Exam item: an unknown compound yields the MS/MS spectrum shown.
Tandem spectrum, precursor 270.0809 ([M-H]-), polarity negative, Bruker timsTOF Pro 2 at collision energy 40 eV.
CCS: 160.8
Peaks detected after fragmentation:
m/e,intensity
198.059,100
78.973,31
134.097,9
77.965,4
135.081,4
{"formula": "C12H17NO4S", "smiles": "Cc1cc(C)c(S(=O)(=O)NCCC(=O)O)c(C)c1"}
